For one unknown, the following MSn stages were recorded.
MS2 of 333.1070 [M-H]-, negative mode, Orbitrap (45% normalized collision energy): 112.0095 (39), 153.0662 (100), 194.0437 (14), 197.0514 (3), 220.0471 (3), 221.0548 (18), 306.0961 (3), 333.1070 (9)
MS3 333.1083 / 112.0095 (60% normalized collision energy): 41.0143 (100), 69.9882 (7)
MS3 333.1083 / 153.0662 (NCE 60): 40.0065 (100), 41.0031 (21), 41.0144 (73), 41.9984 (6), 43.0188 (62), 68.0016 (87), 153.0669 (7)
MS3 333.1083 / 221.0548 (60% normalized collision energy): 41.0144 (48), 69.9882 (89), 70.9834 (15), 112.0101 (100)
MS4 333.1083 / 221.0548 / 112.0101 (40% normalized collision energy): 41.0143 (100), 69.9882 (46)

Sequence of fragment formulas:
C17H18FN2O2S-, minus C13H14FO2 gives C4H4N2S-
C17H18FN2O2S-, minus C6H8O2 gives C11H10FN2S-, minus C7H6F gives C4H4N2S-
- Write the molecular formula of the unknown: C17H19FN2O2S
- Structure, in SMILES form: Cc1nc(NC(=O)C2CCCOC2)sc1Cc1ccc(F)cc1
